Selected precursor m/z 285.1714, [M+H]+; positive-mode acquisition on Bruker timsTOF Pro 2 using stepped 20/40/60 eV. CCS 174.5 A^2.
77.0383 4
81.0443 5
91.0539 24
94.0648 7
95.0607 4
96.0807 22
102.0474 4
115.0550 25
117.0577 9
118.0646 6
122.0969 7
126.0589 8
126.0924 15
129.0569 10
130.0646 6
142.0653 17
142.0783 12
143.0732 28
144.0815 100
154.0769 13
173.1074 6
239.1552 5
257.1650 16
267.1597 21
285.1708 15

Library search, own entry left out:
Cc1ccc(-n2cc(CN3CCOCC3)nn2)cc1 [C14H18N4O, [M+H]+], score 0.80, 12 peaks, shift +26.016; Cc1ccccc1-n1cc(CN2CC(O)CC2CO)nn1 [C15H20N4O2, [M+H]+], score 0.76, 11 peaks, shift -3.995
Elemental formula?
C16H20N4O
What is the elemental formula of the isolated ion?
C16H21N4O+
Fragment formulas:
267.1597 C16H19N4+; 126.0924 C7H12NO+; 96.0807 C6H10N+; 94.0648 C6H8N+; 91.0539 C7H7+; 77.0383 C6H5+
What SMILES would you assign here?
Cc1ccccc1-n1cc(CN2CC(O)C3(CC3)C2)nn1
